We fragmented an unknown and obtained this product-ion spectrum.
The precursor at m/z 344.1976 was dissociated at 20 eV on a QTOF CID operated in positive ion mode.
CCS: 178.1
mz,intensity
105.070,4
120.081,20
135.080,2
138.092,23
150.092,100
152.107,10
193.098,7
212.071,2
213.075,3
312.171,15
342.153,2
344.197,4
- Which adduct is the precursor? [M+H]+
- Molecular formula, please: C19H25N3O3
- What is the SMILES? COCc1ccccc1CNC(=O)NCc1c(C)cc(C)nc1OC
